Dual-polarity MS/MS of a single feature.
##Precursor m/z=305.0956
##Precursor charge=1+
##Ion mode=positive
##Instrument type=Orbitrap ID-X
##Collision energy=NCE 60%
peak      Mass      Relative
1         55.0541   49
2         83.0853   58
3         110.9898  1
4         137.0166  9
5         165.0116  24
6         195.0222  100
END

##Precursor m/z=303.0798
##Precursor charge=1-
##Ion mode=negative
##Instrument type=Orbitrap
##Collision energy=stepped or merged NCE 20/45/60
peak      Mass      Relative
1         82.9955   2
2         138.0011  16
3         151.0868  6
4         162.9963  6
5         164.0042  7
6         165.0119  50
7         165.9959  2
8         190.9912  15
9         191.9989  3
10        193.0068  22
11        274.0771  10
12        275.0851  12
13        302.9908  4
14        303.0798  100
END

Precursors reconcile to 304.0883 from 305.0956 as [M+H]+, 304.0871 from 303.0798 as [M-H]-.
Question: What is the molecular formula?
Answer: C15H16N2O3S
Question: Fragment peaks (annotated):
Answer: from the [M-H]- precursor, 275.0851 C14H15N2O2S-, 193.0068 C8H5N2O2S-, 190.9912 C8H3N2O2S-, 165.0119 C7H5N2OS-, 138.0011 C6H4NOS-
Question: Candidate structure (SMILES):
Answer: O=C(Nc1nc2cc3c(cc2s1)OCO3)C1CCCCC1
